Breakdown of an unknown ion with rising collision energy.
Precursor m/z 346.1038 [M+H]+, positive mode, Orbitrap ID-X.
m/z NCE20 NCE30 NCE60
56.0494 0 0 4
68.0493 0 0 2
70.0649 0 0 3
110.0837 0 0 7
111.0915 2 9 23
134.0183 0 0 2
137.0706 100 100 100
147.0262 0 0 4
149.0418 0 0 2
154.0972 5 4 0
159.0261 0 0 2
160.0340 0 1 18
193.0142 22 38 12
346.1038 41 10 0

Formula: C17H19N3OS2
Smiles: Cc1nn(C)c(C)c1C(=O)NCCc1ccc(-c2cccs2)s1
